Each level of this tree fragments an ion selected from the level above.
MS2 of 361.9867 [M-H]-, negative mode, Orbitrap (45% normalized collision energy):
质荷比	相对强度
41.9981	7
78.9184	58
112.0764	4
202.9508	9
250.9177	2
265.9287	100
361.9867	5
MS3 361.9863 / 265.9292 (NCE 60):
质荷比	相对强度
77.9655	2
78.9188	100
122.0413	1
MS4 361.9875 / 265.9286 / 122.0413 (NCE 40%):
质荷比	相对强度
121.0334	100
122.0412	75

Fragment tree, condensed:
C13H14BrFNO3S-, minus C6H8O gives C7H6BrFNO2S-
Empirical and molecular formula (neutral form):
C13H15BrFNO3S
Tentative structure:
Cc1cc(S(=O)(=O)NC(=O)C2CC2(C)C)cc(Br)c1F
